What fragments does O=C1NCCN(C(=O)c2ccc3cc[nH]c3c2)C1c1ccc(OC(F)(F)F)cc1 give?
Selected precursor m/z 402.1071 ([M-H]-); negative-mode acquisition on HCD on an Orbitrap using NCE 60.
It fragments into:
**above 30% of base peak** 84.9902 41.9981 115.0423
**5-30%** 116.0501 141.0452
